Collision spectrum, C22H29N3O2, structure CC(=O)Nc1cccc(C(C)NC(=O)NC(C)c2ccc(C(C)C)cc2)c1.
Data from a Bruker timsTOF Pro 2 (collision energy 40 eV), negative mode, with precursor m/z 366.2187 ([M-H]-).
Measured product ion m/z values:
160.077 100
177.104 100
135.093 54
118.067 12
118.064 10
134.062 10
161.070 7
Collision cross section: 194.1
